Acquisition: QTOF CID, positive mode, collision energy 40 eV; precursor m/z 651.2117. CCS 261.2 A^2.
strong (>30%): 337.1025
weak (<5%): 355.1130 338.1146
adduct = [2M+Na]+
formula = C14H22N2O2S2
precursor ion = C28H44N4NaO4S4+
